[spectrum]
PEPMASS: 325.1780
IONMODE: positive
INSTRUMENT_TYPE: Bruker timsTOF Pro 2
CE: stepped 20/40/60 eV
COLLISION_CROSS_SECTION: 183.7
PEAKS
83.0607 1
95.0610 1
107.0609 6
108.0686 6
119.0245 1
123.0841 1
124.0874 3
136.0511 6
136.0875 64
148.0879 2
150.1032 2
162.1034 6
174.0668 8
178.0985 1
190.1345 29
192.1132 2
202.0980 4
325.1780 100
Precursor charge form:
[M+H]+
What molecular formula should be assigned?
C17H20N6O
Putative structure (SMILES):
Cc1cc(N2CCC(n3c(=O)[nH]c4cccnc43)CC2)nc(C)n1
